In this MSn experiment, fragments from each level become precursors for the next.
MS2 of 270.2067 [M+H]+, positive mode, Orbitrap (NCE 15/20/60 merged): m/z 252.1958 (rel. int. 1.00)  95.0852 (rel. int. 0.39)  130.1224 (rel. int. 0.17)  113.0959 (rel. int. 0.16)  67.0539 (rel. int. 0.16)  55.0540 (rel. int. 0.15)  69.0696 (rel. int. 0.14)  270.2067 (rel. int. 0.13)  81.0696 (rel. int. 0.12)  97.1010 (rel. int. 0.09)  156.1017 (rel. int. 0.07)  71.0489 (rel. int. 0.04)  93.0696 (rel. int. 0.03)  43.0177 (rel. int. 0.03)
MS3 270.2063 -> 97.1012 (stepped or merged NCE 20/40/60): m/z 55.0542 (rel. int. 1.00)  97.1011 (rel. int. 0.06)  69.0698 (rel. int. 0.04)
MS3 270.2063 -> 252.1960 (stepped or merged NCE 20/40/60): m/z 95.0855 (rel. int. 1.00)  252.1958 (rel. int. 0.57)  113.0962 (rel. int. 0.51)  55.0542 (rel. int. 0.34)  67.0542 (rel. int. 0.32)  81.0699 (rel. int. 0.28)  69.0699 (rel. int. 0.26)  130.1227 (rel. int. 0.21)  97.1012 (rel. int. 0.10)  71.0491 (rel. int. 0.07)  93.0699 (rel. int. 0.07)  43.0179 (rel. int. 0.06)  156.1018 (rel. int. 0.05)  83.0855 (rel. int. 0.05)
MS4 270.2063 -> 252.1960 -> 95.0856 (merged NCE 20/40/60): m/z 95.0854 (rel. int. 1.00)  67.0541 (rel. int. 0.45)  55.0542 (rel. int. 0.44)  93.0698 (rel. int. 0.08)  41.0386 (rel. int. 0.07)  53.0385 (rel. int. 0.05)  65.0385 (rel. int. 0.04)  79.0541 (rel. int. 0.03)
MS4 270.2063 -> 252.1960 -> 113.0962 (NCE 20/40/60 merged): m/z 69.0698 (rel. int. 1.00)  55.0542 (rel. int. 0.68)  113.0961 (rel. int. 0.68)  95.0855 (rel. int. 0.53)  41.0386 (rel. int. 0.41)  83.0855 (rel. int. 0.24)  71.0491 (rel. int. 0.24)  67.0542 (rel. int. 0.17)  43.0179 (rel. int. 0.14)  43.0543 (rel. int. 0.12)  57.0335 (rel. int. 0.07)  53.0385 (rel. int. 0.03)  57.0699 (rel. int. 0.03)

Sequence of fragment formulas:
C15H28NO3+ -(C8H15NO3)-> C7H13+
C15H28NO3+ -(H2O)-> C15H26NO2+ -(C8H15NO2)-> C7H11+
C15H28NO3+ -(H2O)-> C15H26NO2+ -(C8H13NO)-> C7H13O+
Q: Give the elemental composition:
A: C15H27NO3
Q: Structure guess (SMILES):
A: CC(NC(=O)CC1(O)CCCCC1)C1CCOCC1
Q: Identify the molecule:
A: 2-(1-hydroxycyclohexyl)-N-[1-(oxan-4-yl)ethyl]acetamide
